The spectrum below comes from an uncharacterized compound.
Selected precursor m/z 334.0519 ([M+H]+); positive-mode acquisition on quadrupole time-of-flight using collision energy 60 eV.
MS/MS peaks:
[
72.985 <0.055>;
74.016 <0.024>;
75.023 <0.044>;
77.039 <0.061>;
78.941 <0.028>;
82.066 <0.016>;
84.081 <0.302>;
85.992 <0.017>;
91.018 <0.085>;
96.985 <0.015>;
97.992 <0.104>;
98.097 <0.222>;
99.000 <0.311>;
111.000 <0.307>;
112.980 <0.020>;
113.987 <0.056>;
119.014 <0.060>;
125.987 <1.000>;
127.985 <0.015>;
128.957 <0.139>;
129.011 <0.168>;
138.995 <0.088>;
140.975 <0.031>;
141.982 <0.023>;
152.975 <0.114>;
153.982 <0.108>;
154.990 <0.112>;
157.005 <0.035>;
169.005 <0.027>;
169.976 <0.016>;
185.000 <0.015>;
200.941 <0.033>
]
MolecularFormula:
C13H16ClNO5S
In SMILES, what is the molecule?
COc1c(C(=O)O)cc(Cl)cc1S(=O)(=O)N1CCC(C)C1
